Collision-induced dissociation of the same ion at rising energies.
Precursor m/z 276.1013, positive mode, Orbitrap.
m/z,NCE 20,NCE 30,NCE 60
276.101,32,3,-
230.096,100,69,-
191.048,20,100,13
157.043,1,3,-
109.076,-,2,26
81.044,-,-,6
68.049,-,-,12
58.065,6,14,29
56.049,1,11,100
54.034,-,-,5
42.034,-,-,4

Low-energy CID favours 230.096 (C9H16N3O2S+), whereas high-energy CID favours 56.049 (C3H6N+).
Question: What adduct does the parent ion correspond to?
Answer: [M+H]+
Question: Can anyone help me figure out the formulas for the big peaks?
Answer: 230.096 C9H16N3O2S+, 109.076 C6H9N2+, 68.049 C4H6N+, 58.065 C3H8N+, 56.049 C3H6N+
Question: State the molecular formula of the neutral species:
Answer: C10H17N3O4S
Question: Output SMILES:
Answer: CCn1cc(S(=O)(=O)N(C)C(C)C(=O)O)nc1C
Question: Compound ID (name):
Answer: (2S)-2-(N-methyl-1-ethyl-2-methyl-1H-imidazole-4-sulfonamido)propanoic acid
